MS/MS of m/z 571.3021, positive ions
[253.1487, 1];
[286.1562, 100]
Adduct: [2M+H]+
Formula: C16H19N3O2
Instrument: Bruker timsTOF Pro 2
Collision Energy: 20 eV
Ccs: 229.3
